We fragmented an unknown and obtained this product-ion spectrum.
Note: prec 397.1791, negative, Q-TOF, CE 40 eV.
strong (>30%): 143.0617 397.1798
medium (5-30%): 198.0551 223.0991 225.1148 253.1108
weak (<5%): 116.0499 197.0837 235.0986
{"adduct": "[M-H]-", "neutral_mass": "398.1855", "precursor_ion": "C23H21N6O-", "fragments": "253.1108 C14H13N4O-, 225.1148 C13H13N4-, 223.0991 C13H11N4-, 198.0551 C10H6N4O-, 143.0617 C9H7N2-", "formula": "C23H22N6O", "rdbe": "16", "groups": "amide; benzene ring; pyrazole", "smiles": "O=C(Nc1cccc(-c2nnc3n2CCCCC3)c1)c1ccc(-n2cccn2)cc1"}
